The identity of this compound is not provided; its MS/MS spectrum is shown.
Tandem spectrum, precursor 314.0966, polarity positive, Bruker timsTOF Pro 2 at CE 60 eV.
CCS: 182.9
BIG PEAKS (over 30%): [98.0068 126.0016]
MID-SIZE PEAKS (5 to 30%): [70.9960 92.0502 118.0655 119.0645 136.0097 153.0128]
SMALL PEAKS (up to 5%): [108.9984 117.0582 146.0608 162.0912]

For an [M+H]+ ion, the uncharged species has mass 314.0966 - 1.0073 = 313.0893 Da.
Formula: C16H15N3O2S, +2.6 ppm, RDBE 11 (one of 52 candidates at 10 ppm).
Assign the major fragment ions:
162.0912 C10H12NO+, loss of C6H4N2OS
153.0128 C6H5N2OS+, loss of C10H11NO
146.0608 C9H8NO+, loss of C7H8N2OS
136.0097 C6H4N2S+, loss of C10H12NO2
118.0655 C8H8N+, loss of C8H8N2O2S
117.0582 C8H7N+, loss of C8H9N2O2S
92.0502 C6H6N+, loss of C10H10N2O2S
Explained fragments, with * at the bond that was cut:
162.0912 *c1ccc(NC(=O)C(C)C)cc1
153.0128 *Oc1ncnc2ccsc12
136.0097 *c1ncnc2ccsc12
92.0502 *Nc1ccc(*)cc1
Compound: CC(C)C(=O)Nc1ccc(Oc2ncnc3ccsc23)cc1; Formula: C16H15N3O2S
